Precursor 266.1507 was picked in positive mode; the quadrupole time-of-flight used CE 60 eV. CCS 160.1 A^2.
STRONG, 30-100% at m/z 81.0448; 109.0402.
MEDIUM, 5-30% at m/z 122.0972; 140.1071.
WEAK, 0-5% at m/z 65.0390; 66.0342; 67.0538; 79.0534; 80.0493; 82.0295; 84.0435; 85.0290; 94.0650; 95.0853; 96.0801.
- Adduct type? [M+H]+
- What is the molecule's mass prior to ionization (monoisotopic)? 265.1426
- Composition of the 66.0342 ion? C4H4N+
- Elemental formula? C13H19N3O3
- Number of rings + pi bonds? 6
- Structural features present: carboxylic acid; amide; piperidine; imidazole
- Candidate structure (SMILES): C(=O)(O)CCC1CCCCN1C(=O)c1c[nH]c(C)n1
- What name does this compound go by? 3-[1-(2-methyl-1H-imidazole-4-carbonyl)piperidin-2-yl]propanoic acid
